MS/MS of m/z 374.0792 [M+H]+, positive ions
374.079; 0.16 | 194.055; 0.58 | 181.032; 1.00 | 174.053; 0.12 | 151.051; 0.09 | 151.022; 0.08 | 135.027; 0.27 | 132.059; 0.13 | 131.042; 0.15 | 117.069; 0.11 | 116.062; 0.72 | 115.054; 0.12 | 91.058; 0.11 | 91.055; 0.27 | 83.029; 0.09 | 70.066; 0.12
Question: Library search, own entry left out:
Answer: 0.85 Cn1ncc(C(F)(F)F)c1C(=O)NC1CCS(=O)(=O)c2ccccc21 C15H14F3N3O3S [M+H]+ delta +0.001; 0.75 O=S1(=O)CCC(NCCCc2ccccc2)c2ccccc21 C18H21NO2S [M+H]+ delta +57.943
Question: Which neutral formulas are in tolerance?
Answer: C15H14F3N3O3S (+3.0 ppm), C9H15F3N7O2PS (+5.8 ppm), C11H16ClF3N5O2P (+9.9 ppm); 145 CHNOPSFCl formulas within 10 ppm
Question: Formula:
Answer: C15H14F3N3O3S
Question: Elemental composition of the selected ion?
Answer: C15H15F3N3O3S+
Question: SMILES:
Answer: Cn1nc(C(F)(F)F)cc1C(=O)NC1CCS(=O)(=O)c2ccccc21
Question: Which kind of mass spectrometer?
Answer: Bruker timsTOF Pro 2
Question: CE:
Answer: 20/40/60 eV combined
